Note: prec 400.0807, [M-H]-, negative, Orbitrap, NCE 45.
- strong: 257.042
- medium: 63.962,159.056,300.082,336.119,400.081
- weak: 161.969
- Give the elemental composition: C19H19N3O3S2
- In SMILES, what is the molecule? O=C(c1ccc2cc[nH]c2c1)N1CC2CC1CC2NS(=O)(=O)c1cccs1
